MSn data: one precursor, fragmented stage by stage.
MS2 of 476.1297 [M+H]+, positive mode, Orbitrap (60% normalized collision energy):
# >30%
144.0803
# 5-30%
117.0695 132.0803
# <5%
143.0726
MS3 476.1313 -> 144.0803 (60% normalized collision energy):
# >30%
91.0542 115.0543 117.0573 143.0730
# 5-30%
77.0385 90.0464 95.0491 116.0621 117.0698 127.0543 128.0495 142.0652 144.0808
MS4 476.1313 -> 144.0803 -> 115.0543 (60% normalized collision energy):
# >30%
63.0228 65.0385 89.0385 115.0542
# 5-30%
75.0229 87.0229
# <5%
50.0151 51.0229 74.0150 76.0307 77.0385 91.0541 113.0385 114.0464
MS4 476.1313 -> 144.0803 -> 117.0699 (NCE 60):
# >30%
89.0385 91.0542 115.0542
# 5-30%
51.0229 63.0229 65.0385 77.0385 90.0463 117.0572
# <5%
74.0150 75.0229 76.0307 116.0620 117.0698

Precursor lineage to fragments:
C22H26N3O5S2+ -(C12H16N2O5S2)-> C10H10N+ -(CH3N)-> C9H7+
C22H26N3O5S2+ -(C12H16N2O5S2)-> C10H10N+ -(CHN)-> C9H9+
1. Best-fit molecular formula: C22H25N3O5S2
2. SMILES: CC(=O)Nc1ccc(S(=O)(=O)C2CS(=O)(=O)CC2NCCc2c[nH]c3ccccc23)cc1
